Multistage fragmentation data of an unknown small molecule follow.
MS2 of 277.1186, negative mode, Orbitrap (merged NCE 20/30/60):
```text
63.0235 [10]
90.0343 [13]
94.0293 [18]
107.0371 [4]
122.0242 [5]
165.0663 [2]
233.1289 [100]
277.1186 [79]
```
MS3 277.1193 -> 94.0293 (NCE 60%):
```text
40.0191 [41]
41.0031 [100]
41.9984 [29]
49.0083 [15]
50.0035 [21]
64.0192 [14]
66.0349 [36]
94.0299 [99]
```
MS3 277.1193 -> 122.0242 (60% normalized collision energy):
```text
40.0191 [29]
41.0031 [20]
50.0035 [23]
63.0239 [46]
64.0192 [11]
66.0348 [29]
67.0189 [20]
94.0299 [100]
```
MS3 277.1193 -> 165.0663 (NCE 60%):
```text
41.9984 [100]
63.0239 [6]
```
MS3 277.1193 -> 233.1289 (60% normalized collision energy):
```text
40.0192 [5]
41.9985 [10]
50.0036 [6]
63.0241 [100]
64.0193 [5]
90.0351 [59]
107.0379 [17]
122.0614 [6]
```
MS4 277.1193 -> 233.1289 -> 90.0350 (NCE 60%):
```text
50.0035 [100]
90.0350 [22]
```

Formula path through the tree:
C14H17N2O4- -(C9H13NO3)-> C5H4NO-
C14H17N2O4- -(C8H13NO2)-> C6H4NO2-
C14H17N2O4- -(C6H8O2)-> C8H9N2O2-
C14H17N2O4- -(CO2)-> C13H17N2O2- -(C7H13NO2)-> C6H4N-
Ionized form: [M-H]-. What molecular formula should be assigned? C14H18N2O4. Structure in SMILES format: COCc1cncc(C(=O)N2CCCC(C(=O)O)C2)c1.
